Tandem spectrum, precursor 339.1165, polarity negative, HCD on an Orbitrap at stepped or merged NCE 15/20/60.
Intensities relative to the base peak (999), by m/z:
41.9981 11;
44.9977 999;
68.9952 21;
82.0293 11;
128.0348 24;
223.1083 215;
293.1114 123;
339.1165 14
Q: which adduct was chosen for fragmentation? [M+HCOO]-. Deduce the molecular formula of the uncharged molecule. C12H17F3N2O3. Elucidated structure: C1(C(=O)N2CC(C(F)(F)F)OC(C)(C)C2)CCC(=O)N1.
